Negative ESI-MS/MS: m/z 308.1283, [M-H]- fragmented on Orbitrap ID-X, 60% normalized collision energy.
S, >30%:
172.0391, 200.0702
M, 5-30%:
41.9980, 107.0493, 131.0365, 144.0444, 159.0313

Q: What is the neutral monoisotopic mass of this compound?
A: 309.1365
Q: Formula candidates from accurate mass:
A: C7H19F4N7S (-1.0 ppm), C17H21F2NS (-2.3 ppm), C19H19NO3 (-3.0 ppm); 18 CHNOPSFCl formulas within 5 ppm
Q: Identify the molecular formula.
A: C19H19NO3
Q: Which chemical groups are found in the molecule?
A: benzene ring; pyridine
Q: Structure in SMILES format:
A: O=c1c(CCCOCc2ccccc2)c(O)[nH]c2ccccc12
